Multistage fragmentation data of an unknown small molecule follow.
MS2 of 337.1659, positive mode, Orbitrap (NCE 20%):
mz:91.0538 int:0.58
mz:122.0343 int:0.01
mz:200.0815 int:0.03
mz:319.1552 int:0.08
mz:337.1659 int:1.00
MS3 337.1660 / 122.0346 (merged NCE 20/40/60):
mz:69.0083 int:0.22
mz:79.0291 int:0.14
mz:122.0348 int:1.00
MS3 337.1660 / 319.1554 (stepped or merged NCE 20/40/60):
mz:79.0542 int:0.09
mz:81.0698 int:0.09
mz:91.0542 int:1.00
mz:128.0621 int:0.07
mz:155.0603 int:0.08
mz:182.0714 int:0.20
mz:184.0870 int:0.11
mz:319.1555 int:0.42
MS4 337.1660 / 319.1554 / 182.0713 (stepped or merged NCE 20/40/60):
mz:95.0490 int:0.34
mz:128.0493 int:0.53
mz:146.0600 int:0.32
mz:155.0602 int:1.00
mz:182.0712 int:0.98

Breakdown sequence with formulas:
C19H21N4O2+, minus C14H17NO gives C5H4N3O+
C19H21N4O2+, minus H2O gives C19H19N4O+, minus C8H11NO gives C11H8N3+
The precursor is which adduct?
[M+H]+
Anyone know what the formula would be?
C19H20N4O2
Please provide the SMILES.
O=C(Nc1ccn(Cc2ccccc2)n1)c1noc2c1CCCCC2
